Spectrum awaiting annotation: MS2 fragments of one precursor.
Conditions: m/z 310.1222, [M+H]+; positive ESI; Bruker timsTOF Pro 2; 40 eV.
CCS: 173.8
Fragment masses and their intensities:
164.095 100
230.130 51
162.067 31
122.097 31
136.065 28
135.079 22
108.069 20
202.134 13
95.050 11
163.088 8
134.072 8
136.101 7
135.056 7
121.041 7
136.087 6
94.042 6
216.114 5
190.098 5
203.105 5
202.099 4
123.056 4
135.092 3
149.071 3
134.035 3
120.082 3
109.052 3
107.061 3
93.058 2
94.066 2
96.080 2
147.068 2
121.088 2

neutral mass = 309.1147
fragments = 230.130 C13H16N3O+, 202.134 C12H16N3+, 162.067 C8H8N3O+, 108.069 C6H8N2+, 95.050 C6H7O+
formula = C14H19N3O3S
smiles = CS(=O)(=O)C1(C(=O)Nc2cnc(C3CC3)nc2)CCCC1
